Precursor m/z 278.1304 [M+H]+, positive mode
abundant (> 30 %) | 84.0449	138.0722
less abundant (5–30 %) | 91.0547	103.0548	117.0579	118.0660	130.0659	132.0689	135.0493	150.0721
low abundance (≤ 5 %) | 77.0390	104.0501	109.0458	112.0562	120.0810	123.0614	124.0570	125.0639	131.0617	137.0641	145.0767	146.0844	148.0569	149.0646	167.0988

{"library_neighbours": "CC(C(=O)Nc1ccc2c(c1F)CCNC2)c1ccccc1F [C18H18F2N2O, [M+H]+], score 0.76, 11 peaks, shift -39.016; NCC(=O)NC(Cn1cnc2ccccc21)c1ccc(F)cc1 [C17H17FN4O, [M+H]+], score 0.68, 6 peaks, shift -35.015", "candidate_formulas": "C15H20NO2P (-0.2 ppm), C16H20ClNO (-0.8 ppm), C14H16FN3O2 (+1.7 ppm), C17H15N3O (+5.8 ppm); 17 CHNOPSFCl formulas within 10 ppm", "formula": "C14H16FN3O2", "smiles": "O=C1CCC(C(=O)Nc2ccc3c(c2F)CCNC3)N1", "instrument": "Bruker timsTOF Pro 2", "collision_energy": "60 eV", "ccs": "157.7"}
